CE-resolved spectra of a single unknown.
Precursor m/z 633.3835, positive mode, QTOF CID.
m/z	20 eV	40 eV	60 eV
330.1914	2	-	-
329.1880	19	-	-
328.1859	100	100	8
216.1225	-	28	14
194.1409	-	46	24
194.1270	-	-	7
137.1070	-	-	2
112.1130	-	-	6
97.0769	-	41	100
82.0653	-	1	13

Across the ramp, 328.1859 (C14H23N7NaO+) is the base peak at the low end and 97.0769 (C5H9N2+) at the high end.
1. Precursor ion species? [2M+Na]+
2. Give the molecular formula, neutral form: C14H23N7O
3. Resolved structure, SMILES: CCCn1nnnc1CN1CCCC1c1noc(C(C)C)n1
